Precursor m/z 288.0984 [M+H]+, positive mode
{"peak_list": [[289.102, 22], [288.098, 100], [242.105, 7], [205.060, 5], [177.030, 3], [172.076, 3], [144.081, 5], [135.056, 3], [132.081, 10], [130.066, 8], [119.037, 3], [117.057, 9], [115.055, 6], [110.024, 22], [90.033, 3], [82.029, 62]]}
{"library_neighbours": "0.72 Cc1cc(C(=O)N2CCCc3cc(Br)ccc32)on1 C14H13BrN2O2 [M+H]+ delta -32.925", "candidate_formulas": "C14H13N3O4 (+1.8 ppm), C10H20F2NO2PS (-3.2 ppm), C17H12F3N (-3.7 ppm), C15H14FN3S (+6.5 ppm); 35 CHNOPSFCl formulas within 10 ppm", "formula": "C14H13N3O4", "fragments": "132.081 C9H10N+, 110.024 C5H4NO2+, 82.029 C4H4NO+", "smiles": "Cc1cc(C(=O)N2CCCc3c2cccc3[N+](=O)[O-])on1", "instrument": "Bruker timsTOF Pro 2", "collision_energy": "20/40/60 eV combined", "ccs": "164.0"}
